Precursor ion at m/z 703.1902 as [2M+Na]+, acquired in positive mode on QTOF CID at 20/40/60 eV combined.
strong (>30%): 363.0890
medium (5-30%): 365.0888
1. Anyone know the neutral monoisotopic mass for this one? 340.0994
2. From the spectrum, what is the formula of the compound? C17H16N4O2S
3. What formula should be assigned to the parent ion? C34H32N8NaO4S2+
4. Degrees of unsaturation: 12
